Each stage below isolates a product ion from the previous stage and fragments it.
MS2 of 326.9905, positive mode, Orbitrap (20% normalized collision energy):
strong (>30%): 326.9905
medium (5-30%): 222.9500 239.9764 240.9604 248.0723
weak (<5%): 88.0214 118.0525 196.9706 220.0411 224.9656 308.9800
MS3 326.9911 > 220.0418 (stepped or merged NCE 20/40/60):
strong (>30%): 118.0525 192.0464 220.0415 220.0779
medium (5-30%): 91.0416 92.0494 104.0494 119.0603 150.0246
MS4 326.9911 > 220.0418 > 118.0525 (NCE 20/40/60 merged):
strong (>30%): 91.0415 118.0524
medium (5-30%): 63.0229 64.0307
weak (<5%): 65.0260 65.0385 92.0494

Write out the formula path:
C11H12BrN4OS+ -(C2H4Br)-> C9H8N4OS+
- State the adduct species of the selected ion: [M+H]+
- From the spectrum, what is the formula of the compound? C11H11BrN4OS
- Write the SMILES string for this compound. CCSc1nc(=O)c(-c2cc(Br)ccc2N)n[nH]1
